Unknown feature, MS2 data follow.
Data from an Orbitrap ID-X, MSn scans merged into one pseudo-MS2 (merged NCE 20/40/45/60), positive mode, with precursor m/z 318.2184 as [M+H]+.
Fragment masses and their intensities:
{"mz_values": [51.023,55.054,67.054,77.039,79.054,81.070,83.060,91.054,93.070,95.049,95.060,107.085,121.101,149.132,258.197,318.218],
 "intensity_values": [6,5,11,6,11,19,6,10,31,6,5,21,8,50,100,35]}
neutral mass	317.2103
precursor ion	C18H28N3O2+
formula	C18H27N3O2
groups	ester; methoxy; secondary amine
smiles	COC(=O)C(CC1C=NC=N1)NCC12CC3CC(CC(C3)C1)C2
name	M2 ion channel blocker
